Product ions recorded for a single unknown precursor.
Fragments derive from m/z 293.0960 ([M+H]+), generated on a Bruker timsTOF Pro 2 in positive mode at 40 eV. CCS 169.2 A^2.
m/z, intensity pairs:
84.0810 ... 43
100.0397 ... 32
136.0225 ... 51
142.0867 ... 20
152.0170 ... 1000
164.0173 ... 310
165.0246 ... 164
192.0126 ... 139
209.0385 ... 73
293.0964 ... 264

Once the [M+H]+ adduct is accounted for, M = 293.0960 - 1.0073 = 292.0887 Da.
With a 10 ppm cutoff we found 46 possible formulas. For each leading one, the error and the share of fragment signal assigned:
C6H18ClFN6O2S +0.9 ppm, 85%
C14H16N2O3S +1.9 ppm, 100%
C9H17ClN6OS +4.8 ppm, 80%
C8H17N6O2PS +5.5 ppm, 100%
Result: C14H16N2O3S (+1.9 ppm, RDBE 8). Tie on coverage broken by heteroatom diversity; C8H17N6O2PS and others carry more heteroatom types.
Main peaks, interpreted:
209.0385 C9H9N2O2S+, loss of C5H8O
192.0126 C9H6NO2S+, loss of C5H11NO
165.0246 C8H7NOS+, loss of C6H10NO2
164.0173 C8H6NOS+, loss of C6H11NO2
152.0170 C7H6NOS+, loss of C7H11NO2
Likely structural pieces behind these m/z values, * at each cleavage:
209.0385 *NC(=O)Cn1ccc(=O)c2sccc21
192.0126 *C(=O)Cn1ccc(=O)c2sccc21
165.0246 *Cn1ccc(=O)c2sccc21
164.0173 *Cn1ccc(=O)c2sccc21
The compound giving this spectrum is 2-{7-oxo-4H,7H-thieno[3,2-b]pyridin-4-yl}-N-[(oxolan-2-yl)methyl]acetamide, C14H16N2O3S, SMILES O=C(Cn1ccc(=O)c2sccc21)NCC1CCCO1.
Stereochemistry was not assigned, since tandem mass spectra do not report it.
